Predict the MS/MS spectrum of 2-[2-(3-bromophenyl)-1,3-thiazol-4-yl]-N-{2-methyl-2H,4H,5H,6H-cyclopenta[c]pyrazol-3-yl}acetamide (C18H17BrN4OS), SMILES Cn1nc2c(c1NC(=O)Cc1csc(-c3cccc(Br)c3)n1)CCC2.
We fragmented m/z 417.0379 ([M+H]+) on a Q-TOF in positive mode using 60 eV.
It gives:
70.996 17
83.025 12
93.046 17 C5H5N2+
94.066 24
109.077 12 C6H9N2+
110.072 23 C5H8N3+
121.077 38 C7H9N2+
136.051 84 C6H6N3O+
138.104 66 C7H12N3+
164.082 100 C8H10N3O+
181.961 18
251.948 22 C10H7BrNS+
